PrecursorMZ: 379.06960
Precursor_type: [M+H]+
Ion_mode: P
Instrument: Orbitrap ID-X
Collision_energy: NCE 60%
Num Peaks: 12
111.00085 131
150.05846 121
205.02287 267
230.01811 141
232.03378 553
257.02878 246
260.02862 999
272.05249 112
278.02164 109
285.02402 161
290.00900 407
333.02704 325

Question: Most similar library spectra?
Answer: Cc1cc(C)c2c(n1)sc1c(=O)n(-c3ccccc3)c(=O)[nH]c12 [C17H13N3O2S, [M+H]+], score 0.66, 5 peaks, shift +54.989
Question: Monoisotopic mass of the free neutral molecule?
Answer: 378.0620
Question: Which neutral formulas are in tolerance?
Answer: C16H12F6N2S (-0.6 ppm), C16H15FN4O2S2 (+0.7 ppm), C13H8F2N8O4 (-3.5 ppm), C9H18ClF2N6O2PS (+4.5 ppm), C12H24Cl2N2O3S2 (+4.7 ppm); 89 CHNOPSFCl formulas within 5 ppm
Question: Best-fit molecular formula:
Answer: C16H15FN4O2S2
Question: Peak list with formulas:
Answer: 333.02704 C14H10FN4OS2+; 285.02402 C13H6FN4OS+; 257.02878 C12H6FN4S+
Question: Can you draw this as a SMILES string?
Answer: CCOC(=O)c1sc2nc(SC)nc(Nc3ccc(F)cc3)c2c1N
